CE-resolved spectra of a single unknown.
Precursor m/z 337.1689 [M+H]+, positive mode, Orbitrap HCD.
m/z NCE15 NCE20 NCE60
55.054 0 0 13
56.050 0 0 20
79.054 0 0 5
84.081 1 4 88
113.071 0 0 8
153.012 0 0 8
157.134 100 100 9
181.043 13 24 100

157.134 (C8H17N2O+) rules the low-energy spectrum, and 181.043 (C8H9N2OS+) rules the high-energy one.
- Assigned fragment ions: 181.043 C8H9N2OS+, 157.134 C8H17N2O+, 84.081 C5H10N+, 56.050 C3H6N+, 55.054 C4H7+
- What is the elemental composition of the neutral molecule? C16H24N4O2S
- SMILES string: N1(C(=O)Nc2nc3c(s2)CCCC3)CCC(N(C)C(C)=O)CC1
